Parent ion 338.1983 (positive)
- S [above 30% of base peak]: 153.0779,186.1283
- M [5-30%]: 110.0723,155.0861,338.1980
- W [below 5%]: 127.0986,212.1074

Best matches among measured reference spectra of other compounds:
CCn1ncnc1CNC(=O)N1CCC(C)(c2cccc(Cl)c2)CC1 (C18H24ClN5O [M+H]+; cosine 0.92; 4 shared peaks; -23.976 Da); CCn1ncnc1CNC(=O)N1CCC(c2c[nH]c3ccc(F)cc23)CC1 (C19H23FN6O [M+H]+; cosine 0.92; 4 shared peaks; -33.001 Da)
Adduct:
[M+H]+
Neutral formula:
C19H23N5O
Molecular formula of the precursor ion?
C19H24N5O+
Key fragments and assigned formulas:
186.1283 C13H16N+, 155.0861 C12H11+, 153.0779 C6H9N4O+, 110.0723 C5H8N3+
DBE:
11
Molecular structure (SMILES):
CC(NC(=O)N(C)CCc1cccc2ccccc12)c1nncn1C
Instrument:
Bruker timsTOF Pro 2
Energy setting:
20 eV
Collision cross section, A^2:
171.5
